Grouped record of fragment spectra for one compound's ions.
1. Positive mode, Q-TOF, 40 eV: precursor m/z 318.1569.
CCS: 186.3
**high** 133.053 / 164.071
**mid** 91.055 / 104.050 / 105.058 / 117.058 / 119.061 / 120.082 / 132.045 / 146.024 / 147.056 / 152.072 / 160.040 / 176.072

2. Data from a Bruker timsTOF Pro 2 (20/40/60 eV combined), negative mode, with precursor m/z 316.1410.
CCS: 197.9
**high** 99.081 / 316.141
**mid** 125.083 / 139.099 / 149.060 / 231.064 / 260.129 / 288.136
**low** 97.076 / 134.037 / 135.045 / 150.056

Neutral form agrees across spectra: 317.1496 from 318.1569 as [M+H]+; 317.1483 from 316.1410 as [M-H]-.
Formula	C15H19N5O3
Fragments	from the [M-H]- precursor, 150.056 C8H8NO2-, 139.099 C6H11N4-, 125.083 C5H9N4-
Smiles	COC(=O)c1ccc(NC(=O)Cn2nnnc2C(C)(C)C)cc1
Name	methyl 4-[2-(5-tert-butyl-1H-1,2,3,4-tetrazol-1-yl)acetamido]benzoate
